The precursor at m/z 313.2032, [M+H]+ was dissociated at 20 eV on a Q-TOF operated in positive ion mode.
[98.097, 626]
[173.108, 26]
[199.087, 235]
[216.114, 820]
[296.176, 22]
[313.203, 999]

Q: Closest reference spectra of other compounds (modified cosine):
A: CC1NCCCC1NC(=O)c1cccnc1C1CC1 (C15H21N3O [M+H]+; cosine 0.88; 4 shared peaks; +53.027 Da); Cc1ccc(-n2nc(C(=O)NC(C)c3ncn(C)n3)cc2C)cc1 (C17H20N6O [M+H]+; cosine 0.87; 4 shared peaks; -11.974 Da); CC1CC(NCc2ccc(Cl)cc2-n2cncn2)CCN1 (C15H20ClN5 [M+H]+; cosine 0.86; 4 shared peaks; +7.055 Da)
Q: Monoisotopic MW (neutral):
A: 312.1950
Q: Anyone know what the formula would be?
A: C18H24N4O
Q: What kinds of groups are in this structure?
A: amide; secondary amine; benzene ring; piperidine; pyrazole
Q: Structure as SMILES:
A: Cc1ccc(C(=O)NC2(C)CCNCC2)cc1-c1cnn(C)c1
